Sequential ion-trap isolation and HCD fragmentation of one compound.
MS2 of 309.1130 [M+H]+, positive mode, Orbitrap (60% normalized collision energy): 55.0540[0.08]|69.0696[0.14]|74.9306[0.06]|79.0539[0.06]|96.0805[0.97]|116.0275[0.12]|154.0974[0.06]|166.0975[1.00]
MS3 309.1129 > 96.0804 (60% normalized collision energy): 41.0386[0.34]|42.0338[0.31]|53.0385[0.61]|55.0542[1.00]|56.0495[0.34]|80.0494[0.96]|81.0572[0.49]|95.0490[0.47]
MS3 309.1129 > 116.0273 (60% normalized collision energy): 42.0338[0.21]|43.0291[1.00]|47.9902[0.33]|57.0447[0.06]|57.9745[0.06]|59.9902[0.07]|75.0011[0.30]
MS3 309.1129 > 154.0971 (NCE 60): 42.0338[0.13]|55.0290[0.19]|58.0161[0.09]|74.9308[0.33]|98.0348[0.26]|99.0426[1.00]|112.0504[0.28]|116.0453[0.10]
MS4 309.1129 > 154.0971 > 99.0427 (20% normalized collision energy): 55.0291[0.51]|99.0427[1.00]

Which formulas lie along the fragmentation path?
C12H17N6O2S+ -(C9H11N3O2)-> C3H6N3S+
C12H17N6O2S+ -(C5H5N3OS)-> C7H12N3O+ -(C4H7)-> C3H5N3O+
- Provide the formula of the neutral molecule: C12H16N6O2S
- Output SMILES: Cc1nnc(NC(=O)Cn2nc3n(c2=O)CCCCC3)s1
